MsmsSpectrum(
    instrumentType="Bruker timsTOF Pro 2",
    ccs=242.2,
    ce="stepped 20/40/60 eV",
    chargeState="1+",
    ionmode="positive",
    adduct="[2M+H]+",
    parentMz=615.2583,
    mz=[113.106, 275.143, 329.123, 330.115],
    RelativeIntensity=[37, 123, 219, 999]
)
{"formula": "C16H21NO3S"}
